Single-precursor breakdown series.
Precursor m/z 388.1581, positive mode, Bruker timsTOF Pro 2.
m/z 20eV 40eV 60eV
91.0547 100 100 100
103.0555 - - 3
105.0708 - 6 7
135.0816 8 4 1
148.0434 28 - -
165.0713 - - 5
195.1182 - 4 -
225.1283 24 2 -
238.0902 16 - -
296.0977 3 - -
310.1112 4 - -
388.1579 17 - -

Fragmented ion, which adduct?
[M+H]+
Can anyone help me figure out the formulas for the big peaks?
238.0902 C12H16NO2S+, 148.0434 C5H10NO2S+, 91.0547 C7H7+
Neutral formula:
C21H25NO4S
Elucidated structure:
c1ccccc1CN(C(=O)COc1c(C)cccc1C)C1CCS(=O)(=O)C1
